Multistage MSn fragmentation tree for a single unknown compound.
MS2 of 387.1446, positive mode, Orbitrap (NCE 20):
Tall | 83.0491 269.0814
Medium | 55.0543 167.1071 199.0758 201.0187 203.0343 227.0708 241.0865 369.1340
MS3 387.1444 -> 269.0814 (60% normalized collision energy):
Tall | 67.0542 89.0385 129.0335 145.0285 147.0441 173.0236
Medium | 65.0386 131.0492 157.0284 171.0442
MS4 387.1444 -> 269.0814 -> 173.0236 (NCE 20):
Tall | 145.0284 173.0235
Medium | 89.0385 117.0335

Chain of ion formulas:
C21H23O7+ -(C5H10O3)-> C16H13O4+ -(C6H8O)-> C10H5O3+
Which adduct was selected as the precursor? [M+H]+. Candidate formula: C21H22O7. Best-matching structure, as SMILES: CC=C(C)C(=O)OC(C)(C)C(O)COc1c2occc2cc2ccc(=O)oc12.
